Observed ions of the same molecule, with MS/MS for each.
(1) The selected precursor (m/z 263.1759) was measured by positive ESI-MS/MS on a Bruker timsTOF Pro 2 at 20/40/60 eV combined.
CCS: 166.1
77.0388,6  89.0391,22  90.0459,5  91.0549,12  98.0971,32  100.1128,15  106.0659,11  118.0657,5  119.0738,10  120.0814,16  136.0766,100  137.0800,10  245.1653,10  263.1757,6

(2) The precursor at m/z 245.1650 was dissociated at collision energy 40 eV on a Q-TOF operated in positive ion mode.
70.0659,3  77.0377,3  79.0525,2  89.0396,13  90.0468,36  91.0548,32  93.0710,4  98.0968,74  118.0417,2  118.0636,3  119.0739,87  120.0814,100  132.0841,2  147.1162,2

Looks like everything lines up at 262.1686 from 263.1759 as [M+H]+; 262.1683 from 245.1650 as [M+H-H2O]+ neutral.
MolecularFormula:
C15H22N2O2
Assigned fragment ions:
from the [M+H-H2O]+ precursor, 120.0814 C8H10N+, 119.0739 C8H9N+, 98.0968 C6H12N+, 91.0548 C7H7+, 90.0468 C7H6+
Which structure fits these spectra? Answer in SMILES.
O=C(CNc1cccc(CO)c1)N1CCCCCC1
